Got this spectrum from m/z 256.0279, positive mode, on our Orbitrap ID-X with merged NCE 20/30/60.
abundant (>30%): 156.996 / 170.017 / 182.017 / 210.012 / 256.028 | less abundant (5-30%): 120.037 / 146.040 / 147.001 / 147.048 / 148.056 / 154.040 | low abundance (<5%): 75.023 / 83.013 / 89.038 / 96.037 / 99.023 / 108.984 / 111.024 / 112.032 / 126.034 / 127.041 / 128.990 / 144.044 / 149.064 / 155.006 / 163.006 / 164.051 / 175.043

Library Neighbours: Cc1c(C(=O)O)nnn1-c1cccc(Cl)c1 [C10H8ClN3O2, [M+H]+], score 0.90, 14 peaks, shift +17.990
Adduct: [M+H]+
Neutral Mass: 255.0211
Formula: C10H7ClFN3O2
Precursor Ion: C10H8ClFN3O2+
Smiles: Cc1c(C(=O)O)nnn1-c1ccc(F)c(Cl)c1
